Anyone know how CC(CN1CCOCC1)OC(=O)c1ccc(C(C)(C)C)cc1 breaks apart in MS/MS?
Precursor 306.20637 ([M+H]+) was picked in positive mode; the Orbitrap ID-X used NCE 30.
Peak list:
128.10677,100 <C7H14NO+>
161.09590,15 <C11H13O+>
219.13786,15 <C14H19O2+>
306.20618,5 <C18H28NO3+>
